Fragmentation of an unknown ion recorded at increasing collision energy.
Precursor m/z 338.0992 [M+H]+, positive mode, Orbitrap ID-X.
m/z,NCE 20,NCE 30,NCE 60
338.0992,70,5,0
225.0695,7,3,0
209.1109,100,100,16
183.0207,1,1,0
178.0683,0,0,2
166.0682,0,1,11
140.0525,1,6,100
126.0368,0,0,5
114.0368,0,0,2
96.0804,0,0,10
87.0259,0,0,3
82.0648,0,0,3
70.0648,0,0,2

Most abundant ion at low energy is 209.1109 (C11H17N2S+); at high energy it is 140.0525 (C7H10NS+).
Question: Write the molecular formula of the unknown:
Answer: C15H19N3O2S2
Question: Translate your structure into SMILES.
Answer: Cc1nc(C2CCCN(Cc3nc(C(=O)O)cs3)C2)sc1C
